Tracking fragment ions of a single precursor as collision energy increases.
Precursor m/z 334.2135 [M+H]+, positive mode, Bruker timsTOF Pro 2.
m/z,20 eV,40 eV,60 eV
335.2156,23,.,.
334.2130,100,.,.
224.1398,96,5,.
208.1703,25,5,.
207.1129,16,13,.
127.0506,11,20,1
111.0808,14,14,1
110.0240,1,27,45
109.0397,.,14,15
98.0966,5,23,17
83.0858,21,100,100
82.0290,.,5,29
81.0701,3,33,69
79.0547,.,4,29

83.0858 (C6H11+) becomes the base peak at high energy, while 334.2130 (C18H28N3O3+) holds that role at low energy.
Write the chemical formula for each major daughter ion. 224.1398 C11H18N3O2+, 208.1703 C13H22NO+, 207.1129 C11H15N2O2+, 127.0506 C5H7N2O2+, 111.0808 C7H11O+, 110.0240 C5H4NO2+, 109.0397 C5H5N2O+, 98.0966 C6H12N+. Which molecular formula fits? C18H27N3O3. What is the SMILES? CC1CCCC1C(=O)NCC1CCC(NC(=O)Cc2ccon2)C1.
